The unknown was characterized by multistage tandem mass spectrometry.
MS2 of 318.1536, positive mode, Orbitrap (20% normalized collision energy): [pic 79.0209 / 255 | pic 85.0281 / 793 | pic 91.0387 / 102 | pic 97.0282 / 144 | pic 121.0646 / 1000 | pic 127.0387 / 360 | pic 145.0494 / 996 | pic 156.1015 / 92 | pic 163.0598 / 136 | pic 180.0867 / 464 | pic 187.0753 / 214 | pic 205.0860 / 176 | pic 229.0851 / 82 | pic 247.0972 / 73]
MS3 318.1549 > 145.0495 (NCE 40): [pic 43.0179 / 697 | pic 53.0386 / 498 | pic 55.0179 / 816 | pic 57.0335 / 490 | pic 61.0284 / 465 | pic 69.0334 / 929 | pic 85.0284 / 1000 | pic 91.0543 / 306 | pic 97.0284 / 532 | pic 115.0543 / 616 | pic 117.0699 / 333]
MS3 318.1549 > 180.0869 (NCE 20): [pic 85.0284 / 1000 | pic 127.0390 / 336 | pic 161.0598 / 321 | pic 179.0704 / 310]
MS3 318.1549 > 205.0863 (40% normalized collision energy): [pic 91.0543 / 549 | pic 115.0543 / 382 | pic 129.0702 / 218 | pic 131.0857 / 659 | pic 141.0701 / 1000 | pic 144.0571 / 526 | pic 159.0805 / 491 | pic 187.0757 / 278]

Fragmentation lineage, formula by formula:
C14H24NO7+ -(C8H15NO3)-> C6H9O4+
C14H24NO7+ -(C2H11NO4)-> C12H13O3+
Determine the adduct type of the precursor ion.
[M+NH4]+
Molecular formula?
C14H20O7
Ontology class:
Carbohydrates and carbohydrate conjugates
Annotated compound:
Icariside D2
Identify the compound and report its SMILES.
OCCc1ccc(OC2OC(CO)C(O)C(O)C2O)cc1
Which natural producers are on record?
Rhodiola crenulata
